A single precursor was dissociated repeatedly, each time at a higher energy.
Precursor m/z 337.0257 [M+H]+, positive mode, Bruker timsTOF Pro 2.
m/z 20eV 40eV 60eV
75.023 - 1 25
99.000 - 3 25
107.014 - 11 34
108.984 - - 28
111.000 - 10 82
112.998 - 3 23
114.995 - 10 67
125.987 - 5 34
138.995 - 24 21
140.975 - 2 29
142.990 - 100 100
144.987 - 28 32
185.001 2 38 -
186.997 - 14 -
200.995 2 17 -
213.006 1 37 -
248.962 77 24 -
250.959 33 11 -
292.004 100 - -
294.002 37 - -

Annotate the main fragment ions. 292.004 C10H11ClNO5S+; 248.962 C8H6ClO5S+; 185.001 C8H6ClO3+; 138.995 C7H4ClO+; 111.000 C6H4Cl+; 108.984 C6H2Cl+; 99.000 C5H4Cl+; 75.023 C6H3+
Which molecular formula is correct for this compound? C11H13ClN2O6S
Best-matching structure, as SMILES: CN(CC(N)=O)S(=O)(=O)c1ccc(OCC(=O)O)c(Cl)c1
